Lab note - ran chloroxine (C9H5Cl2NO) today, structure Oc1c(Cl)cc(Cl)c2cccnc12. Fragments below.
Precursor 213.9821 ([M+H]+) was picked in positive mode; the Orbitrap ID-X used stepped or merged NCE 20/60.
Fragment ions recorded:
strong (>30%): 150.0106 213.9824
medium (5-30%): 122.9996 151.0184 179.0135
weak (<5%): 115.0416 164.9978
